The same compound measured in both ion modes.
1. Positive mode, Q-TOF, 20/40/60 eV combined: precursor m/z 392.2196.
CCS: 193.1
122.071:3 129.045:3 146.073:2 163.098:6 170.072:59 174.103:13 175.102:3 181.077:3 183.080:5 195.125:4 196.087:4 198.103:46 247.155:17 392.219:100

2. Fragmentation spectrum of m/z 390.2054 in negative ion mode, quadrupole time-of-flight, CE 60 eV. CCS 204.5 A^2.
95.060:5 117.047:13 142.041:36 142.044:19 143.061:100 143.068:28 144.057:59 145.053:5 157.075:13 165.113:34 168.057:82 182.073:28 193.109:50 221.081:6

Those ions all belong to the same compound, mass 391.2123 from 392.2196 as [M+H]+, 391.2127 from 390.2054 as [M-H]-.
- MolecularFormula: C21H25N7O
- Which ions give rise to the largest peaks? from the [M+H]+ precursor, 247.155 C13H19N4O+, 198.103 C12H12N3+, 174.103 C10H12N3+, 170.072 C10H8N3+, 163.098 C8H11N4+
- Elucidated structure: Cc1nc(C(=O)N(C)C)nc(N2CCC(Nc3nccc4ccncc34)C2)c1C
